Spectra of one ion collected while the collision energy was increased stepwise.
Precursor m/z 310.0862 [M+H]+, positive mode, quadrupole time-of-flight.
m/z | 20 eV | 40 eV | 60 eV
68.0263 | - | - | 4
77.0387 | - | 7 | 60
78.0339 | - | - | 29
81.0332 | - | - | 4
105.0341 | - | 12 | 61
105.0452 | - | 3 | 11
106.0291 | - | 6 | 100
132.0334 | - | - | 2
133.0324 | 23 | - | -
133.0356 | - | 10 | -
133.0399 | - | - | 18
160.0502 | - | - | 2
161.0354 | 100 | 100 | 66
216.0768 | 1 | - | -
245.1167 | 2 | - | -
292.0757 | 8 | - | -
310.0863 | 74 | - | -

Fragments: 161.0354 C8H5N2O2+; 133.0399 C7H5N2O+; 133.0324 C5H9O2S+; 105.0452 C6H5N2+; 78.0339 C5H4N+
Formula: C13H15N3O4S
Smiles: O=C(NCC1CCS(=O)(=O)C1)c1cc(-c2ccco2)[nH]n1
Name: N-[(1,1-dioxo-1lambda6-thiolan-3-yl)methyl]-5-(furan-2-yl)-1H-pyrazole-3-carboxamide
